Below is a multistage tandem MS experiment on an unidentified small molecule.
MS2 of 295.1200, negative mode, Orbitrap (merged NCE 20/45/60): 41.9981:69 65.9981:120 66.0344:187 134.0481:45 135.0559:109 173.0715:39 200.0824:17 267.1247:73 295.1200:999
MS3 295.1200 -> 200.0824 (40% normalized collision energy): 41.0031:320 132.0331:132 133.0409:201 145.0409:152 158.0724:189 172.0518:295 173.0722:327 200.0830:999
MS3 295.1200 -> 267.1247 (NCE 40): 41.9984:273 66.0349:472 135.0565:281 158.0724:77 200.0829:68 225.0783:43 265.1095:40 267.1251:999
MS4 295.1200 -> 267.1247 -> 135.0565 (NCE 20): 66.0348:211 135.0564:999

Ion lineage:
C16H15N4O2- -(C5H5NO)-> C11H10N3O-
C16H15N4O2- -(CO)-> C15H15N4O- -(C8H8N2)-> C7H7N2O-
Which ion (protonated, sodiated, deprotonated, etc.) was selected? [M-H]-. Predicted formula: C16H16N4O2. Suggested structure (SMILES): O=C(c1cc(=O)[nH]c(C2CC2)n1)N1CCCc2ncccc21.
